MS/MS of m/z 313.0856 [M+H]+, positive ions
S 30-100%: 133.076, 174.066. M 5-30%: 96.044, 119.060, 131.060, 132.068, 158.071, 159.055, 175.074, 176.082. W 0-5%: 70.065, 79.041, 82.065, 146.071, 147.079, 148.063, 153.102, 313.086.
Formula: C16H13ClN4O
Fragments: 176.082 C9H10N3O+, 174.066 C9H8N3O+, 133.076 C8H9N2+, 132.068 C8H8N2+, 131.060 C8H7N2+
Smiles: Cc1nc2ccccn2c1C(=O)NN=Cc1ccccc1Cl
Name: N'-(2-chlorobenzylidene)-2-methylimidazo[1,2-a]pyridine-3-carbohydrazide
Instrument: Orbitrap ID-X
Collision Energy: NCE 45
